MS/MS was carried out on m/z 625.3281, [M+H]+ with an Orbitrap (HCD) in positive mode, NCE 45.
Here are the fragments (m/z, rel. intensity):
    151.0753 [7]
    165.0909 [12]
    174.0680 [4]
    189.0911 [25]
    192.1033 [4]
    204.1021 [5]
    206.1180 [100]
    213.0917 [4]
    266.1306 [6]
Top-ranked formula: C38H44N2O6. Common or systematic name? Dauricine. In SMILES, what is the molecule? COc1cc2c(cc1OC)C(Cc1ccc(Oc3cc(CC4c5cc(OC)c(OC)cc5CCN4C)ccc3O)cc1)N(C)CC2. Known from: Menispermum dauricum, Menispermum canadense.
